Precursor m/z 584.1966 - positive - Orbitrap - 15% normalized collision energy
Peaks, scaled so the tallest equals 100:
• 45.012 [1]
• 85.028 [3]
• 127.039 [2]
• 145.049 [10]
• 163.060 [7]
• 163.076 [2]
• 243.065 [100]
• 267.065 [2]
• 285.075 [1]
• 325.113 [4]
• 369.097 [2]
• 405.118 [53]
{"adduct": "[M+NH4]+", "formula": "C26H30O14", "fragments": "405.118 C20H21O9+; 243.065 C14H11O4+; 163.060 C6H11O5+; 145.049 C6H9O4+", "class": "Phenylpropanoids and polyketides / 2-arylbenzofuran flavonoids", "np_class": "Shikimates and Phenylpropanoids > Isoflavonoids > 2-arylbenzofurans", "smiles": "OCC1OC(Oc2cc(O)cc(-c3cc4ccc(OC5OC(CO)C(O)C(O)C5O)cc4o3)c2)C(O)C(O)C1O", "name": "Mulberroside F", "main_genus": "Morus"}
